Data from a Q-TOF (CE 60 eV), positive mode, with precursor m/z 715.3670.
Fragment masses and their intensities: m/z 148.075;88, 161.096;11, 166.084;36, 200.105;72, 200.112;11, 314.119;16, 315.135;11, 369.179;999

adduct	[2M+Na]+
formula	C19H26N2O4
fragments	369.179 C19H26N2NaO4+; 200.105 C11H15NNaO+; 166.084 C7H13NNaO2+; 148.075 C9H10NO+
rdbe	8
groups	carboxylic acid, urea, benzene ring, piperidine
smiles	CC1CC(C(=O)O)CN(C(=O)NCc2ccccc2OCC2CC2)C1
